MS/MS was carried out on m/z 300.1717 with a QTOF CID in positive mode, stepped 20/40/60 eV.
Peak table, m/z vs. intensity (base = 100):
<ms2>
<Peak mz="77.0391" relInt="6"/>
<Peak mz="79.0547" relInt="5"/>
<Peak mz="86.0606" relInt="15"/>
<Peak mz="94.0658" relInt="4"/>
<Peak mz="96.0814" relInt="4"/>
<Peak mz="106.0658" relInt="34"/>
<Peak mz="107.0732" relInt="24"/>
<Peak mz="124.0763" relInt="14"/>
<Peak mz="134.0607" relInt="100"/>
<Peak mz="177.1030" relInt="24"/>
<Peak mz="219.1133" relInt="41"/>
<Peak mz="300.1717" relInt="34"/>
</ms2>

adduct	[M+H]+
formula	C17H21N3O2
smiles	Cc1ccc(CC(=O)N2CCOCC2c2cccn2C)cn1
